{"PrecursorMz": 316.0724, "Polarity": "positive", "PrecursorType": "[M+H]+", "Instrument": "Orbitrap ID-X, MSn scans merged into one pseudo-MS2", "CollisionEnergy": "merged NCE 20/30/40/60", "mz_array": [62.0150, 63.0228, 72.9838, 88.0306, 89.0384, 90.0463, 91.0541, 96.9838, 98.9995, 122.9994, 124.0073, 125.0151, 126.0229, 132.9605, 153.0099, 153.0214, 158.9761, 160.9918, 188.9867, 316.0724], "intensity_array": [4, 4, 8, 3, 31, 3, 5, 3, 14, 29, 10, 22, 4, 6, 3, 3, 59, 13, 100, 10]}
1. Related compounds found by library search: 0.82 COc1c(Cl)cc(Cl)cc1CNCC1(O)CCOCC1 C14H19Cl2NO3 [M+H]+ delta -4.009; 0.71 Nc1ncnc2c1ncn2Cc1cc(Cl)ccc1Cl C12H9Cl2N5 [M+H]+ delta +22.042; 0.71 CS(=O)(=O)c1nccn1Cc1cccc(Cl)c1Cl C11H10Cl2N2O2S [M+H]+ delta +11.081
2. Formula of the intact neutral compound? C12H15Cl2N5O
3. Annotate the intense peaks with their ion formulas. 188.9867 C8H7Cl2O+, 158.9761 C7H5Cl2+, 122.9994 C7H4Cl+
4. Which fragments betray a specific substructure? 125.0151 = chlorobenzyl; 91.0541 = benzyl/tropylium
5. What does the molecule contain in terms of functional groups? methoxy, benzene ring, aryl chloride
6. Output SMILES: CCCn1nnc(NCc2cc(Cl)cc(Cl)c2OC)n1
